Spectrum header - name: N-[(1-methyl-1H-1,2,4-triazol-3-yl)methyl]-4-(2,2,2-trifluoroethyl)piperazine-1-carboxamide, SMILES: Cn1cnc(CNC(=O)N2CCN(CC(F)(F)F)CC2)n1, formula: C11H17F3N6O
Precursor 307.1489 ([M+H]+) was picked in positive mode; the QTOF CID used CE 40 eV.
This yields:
strong (>30%): 96.056 126.053 169.095
medium (5-30%): 106.047 110.022 139.062 153.064 167.080 195.075
weak (<5%): 138.053 152.069 166.072
Collision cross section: 168.9
